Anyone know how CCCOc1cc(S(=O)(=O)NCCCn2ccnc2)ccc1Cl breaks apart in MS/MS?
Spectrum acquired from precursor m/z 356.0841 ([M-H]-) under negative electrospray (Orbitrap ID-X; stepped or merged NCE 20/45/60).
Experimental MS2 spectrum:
64.9697, 11
67.0296, 30
77.9649, 8
79.9568, 4
125.9872, 5
126.9950, 3
140.9980, 3
141.9820, 19
154.0058, 19
189.9489, 29
190.9568, 2
217.9676, 43
248.0145, 3
249.0668, 4
356.0839, 100
